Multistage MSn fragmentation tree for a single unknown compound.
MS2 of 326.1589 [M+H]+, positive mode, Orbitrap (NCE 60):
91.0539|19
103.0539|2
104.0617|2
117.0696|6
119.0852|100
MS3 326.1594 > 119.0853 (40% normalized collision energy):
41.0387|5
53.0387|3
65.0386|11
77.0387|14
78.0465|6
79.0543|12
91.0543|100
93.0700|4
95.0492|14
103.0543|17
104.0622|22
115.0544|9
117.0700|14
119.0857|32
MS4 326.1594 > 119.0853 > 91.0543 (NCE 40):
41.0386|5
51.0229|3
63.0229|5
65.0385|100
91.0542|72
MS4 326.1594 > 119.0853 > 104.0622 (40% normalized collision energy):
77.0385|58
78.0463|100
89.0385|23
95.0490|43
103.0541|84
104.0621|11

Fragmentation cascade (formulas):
C15H19F3N5+ -(C6H8F3N5)-> C9H11+ -(C2H4)-> C7H7+
C15H19F3N5+ -(C6H8F3N5)-> C9H11+ -(CH3)-> C8H8+
Question: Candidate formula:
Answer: C15H18F3N5
Question: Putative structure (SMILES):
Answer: Cc1cccc(C)c1Cn1nnc(C2(C(F)(F)F)CCCN2)n1
